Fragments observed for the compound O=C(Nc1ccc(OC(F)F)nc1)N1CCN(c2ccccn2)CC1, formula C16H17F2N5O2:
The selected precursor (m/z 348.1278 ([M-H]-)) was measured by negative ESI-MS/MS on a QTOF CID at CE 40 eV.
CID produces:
{"mzs": [92.0503, 93.0448, 117.0074, 135.0192, 154.0336, 159.0388, 162.1025, 185.0166, 186.0647, 259.0623, 259.0717], "intensities": [8, 65, 3, 100, 24, 31, 76, 17, 8, 10, 2]}
Ion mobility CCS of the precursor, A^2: 196.2
